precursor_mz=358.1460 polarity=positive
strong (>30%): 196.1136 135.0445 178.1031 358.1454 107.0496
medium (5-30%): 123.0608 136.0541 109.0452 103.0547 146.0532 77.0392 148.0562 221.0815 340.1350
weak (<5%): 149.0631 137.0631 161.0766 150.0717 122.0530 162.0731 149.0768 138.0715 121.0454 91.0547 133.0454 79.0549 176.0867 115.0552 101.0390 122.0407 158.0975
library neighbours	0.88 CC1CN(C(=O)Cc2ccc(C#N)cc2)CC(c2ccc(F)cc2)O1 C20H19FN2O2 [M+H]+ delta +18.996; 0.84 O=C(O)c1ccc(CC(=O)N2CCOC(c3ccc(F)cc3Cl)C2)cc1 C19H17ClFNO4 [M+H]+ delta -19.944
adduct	[M+H]+
neutral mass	357.1376
formula	C20H20FNO4
diagnostic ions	109.0452 = fluorobenzyl
smiles	CC1CN(C(=O)Cc2ccc(C(=O)O)cc2)CC(c2ccc(F)cc2)O1
instrument	Bruker timsTOF Pro 2
collision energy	stepped 20/40/60 eV
ccs	193.1
